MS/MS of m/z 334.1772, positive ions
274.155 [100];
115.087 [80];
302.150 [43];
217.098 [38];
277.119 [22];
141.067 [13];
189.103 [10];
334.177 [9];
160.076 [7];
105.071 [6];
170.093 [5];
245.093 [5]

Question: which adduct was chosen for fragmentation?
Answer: [M+H]+
Question: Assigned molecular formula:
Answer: C17H23N3O4
Question: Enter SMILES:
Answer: CCN1CN(C(=O)NCC(C)(C(=O)OC)c2ccccc2)CC1=O
Question: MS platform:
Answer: Bruker timsTOF Pro 2
Question: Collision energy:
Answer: stepped 20/40/60 eV
Question: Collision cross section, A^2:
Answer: 180.5
